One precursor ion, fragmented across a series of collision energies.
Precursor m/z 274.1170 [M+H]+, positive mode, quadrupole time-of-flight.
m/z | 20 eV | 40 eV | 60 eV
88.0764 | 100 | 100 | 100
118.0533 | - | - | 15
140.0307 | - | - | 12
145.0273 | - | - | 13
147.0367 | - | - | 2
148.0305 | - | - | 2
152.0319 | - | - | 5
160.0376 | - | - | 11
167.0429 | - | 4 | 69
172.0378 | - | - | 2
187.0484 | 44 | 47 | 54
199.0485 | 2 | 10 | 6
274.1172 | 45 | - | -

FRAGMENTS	199.0485 C9H6F3N2+, 187.0484 C8H6F3N2+, 88.0764 C4H10NO+
FORMULA	C12H14F3N3O
SMILES	C(F)(F)(F)c1ccc2[nH]c(CN(C)CCO)nc2c1
